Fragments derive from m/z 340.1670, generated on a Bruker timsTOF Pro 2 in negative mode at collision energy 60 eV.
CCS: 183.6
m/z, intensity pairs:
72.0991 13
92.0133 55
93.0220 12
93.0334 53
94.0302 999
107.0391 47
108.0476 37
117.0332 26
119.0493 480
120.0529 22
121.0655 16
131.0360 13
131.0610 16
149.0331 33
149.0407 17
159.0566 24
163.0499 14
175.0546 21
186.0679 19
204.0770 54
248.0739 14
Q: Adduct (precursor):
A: [M-H]-
Q: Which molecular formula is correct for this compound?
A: C19H23N3O3
Q: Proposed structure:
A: COc1ccccc1C(C)N1CCN(C(=O)c2cccc(=O)[nH]2)CC1
